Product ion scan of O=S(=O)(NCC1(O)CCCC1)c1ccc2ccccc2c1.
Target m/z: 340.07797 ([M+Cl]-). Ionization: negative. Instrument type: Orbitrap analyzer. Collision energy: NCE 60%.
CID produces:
142.06610 (27), 191.01749 (30, C10H7O2S-), 206.02812 (100, C10H8NO2S-)
